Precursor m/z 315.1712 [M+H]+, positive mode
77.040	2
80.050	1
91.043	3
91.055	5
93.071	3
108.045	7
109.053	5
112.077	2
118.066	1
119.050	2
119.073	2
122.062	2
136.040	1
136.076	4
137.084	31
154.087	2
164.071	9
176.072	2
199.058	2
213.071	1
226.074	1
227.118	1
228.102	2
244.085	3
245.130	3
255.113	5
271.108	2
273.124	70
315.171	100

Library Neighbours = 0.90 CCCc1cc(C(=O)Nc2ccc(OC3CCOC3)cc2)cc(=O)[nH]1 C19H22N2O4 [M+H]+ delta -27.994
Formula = C18H22N2O3
Fragments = 273.124 C15H17N2O3+, 164.071 C9H10NO2+, 137.084 C8H11NO+
Neutral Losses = C3H6 (propene) to 273.124
Smiles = c1cc(OC(C)C)ccc1NC(=O)c1cc(CCC)[nH]c(=O)c1
Instrument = Bruker timsTOF Pro 2
Collision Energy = 20/40/60 eV combined
Ccs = 183.8
